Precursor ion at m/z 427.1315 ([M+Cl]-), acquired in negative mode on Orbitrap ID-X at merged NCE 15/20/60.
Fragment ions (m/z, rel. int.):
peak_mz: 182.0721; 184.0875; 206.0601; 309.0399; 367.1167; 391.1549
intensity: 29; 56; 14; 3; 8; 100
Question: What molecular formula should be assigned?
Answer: C25H20N4O
Question: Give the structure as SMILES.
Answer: Cc1ncc(NC(=O)NC2c3ccccc3-c3ccccc32)c(-c2ccccc2)n1
Question: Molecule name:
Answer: TrkA-IN-1
